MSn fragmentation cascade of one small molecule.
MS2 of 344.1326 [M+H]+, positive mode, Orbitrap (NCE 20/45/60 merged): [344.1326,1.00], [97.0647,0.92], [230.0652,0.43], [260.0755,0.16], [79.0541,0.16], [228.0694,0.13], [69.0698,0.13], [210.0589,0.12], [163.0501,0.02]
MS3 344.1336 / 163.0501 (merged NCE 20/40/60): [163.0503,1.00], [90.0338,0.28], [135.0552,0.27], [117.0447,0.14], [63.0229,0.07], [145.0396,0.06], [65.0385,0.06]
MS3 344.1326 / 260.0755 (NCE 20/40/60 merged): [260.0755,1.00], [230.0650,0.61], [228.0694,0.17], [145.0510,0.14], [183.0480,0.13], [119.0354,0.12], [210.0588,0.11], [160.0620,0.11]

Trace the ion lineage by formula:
C14H17F3N5O2+, minus C5H8O gives C9H9F3N5O+
1. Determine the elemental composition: C14H16F3N5O2
2. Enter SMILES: FC(F)(F)c1nc(N2CCOC3(CCCOC3)C2)c2[nH]cnc2n1
